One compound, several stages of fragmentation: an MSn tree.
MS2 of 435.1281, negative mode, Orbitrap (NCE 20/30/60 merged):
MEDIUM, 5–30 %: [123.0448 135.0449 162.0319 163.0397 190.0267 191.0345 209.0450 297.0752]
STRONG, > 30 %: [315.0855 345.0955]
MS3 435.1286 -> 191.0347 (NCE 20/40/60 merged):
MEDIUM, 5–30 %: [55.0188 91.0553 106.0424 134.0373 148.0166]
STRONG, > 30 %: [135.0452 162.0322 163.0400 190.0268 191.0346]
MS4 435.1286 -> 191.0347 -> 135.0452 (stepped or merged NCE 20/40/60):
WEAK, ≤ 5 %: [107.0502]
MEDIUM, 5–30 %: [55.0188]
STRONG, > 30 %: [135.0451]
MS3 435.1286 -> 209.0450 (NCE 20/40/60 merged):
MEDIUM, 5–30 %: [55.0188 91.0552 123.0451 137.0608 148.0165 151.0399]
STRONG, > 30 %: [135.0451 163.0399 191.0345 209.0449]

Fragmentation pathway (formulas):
C21H23O10- -(C11H16O6)-> C10H7O4- -(C2O2)-> C8H7O2-
C21H23O10- -(C11H14O5)-> C10H9O5-
ADDUCT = [M-H]-
FORMULA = C21H24O10
SMILES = C(c1ccc(O)cc1)C(O)C(=O)c1ccc(O)c(C2OC(CO)C(O)C(O)C2O)c1O
NAME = Coatlin A
MAIN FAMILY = Fabaceae
